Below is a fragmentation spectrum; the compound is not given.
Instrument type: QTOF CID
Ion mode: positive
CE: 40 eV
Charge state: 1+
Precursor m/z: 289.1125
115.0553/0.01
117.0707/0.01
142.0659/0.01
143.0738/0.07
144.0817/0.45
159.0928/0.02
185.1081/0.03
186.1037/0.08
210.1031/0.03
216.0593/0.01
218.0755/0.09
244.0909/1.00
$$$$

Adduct [M+H]+ -> M = 289.1125 - 1.0073 = 288.1052 Da
Accurate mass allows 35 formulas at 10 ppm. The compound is C14H16N4OS (+2.6 ppm, 9 rings plus double bonds).
Assign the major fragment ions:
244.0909 C13H14N3S+, loss of formamide (or NH3 + CO) (CH3NO)
218.0755 C11H12N3S+, loss of C3H5NO
186.1037 C11H12N3+, loss of C3H5NOS
Fragment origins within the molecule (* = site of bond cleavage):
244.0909 *C(C)Sc1n[nH]c(-c2ccc3c(c2)CCC3)n1
218.0755 *Sc1n[nH]c(-c2ccc3c(c2)CCC3)n1
186.1037 *c1n[nH]c(-c2ccc3c(c2)CCC3)n1
So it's CC(Sc1n[nH]c(-c2ccc3c(c2)CCC3)n1)C(N)=O, which fits C14H16N4OS.
